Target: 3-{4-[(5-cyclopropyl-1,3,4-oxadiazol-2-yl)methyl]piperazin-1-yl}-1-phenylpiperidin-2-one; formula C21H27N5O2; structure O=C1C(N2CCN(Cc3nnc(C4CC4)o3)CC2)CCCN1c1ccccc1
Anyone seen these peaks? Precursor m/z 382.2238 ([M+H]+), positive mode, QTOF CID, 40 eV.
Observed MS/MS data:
strong (>30%): 272.176 215.119 98.084
medium (5-30%): 229.134 200.108 187.123 146.097 97.076
weak (<5%): 244.180 151.123 125.108 106.065
